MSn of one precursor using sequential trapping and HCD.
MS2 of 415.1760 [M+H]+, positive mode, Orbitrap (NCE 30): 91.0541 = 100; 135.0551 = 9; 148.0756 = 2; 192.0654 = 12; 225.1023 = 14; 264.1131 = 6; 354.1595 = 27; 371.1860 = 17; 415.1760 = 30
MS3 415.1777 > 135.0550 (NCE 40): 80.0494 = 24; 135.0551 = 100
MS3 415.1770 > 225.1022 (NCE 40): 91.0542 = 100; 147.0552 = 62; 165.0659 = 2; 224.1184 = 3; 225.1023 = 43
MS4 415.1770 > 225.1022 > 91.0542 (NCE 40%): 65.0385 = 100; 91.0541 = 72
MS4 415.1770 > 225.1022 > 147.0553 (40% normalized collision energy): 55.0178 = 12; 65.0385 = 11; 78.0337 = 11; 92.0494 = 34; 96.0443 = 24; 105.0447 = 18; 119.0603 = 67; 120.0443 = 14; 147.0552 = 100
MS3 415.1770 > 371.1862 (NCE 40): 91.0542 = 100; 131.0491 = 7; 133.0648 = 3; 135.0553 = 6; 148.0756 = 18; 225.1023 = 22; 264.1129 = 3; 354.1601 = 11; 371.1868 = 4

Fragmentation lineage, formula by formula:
C24H23N4O3+ -(CO2)-> C23H23N4O+
Q: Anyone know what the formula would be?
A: C24H22N4O3
Q: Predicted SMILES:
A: c1cc(C(C)NC(=O)OCc2ccccc2)ccc1C(=O)Nc1ccnc2[nH]ccc12
